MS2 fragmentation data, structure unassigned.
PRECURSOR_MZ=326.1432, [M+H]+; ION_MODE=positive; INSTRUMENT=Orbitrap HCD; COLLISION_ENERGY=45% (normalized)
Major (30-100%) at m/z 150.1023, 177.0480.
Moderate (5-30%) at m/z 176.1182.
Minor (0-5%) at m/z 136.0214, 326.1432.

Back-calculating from [M+H]+, 326.1432 - 1.0073 yields a neutral mass of 325.1359 Da.
Within 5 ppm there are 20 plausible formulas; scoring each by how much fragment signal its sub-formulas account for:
C17H19N5S -0.6 ppm, 100%
C16H21ClFN3O +0.6 ppm, 98%
C11H18F3N5O3 -0.8 ppm, 95%
C14H20FN5OS -4.1 ppm, 100%
C19H20ClN3 +4.1 ppm, 67%
Candidate C17H19N5S preferred (-0.6 ppm, RDBE 11); candidates such as C14H20FN5OS achieve the same coverage only with more heteroatom kinds.
Breaking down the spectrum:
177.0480 C9H9N2S+, loss of C8H11N3
176.1182 C10H14N3+, loss of C7H6N2S
150.1023 C8H12N3+, loss of C9H8N2S
Structural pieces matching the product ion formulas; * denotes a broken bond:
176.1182 *CCN(CC*)c1nc(C)cc(C)n1
The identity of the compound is Cc1cc(C)nc(N2CCN(c3nsc4ccccc34)CC2)n1, formula C17H19N5S.
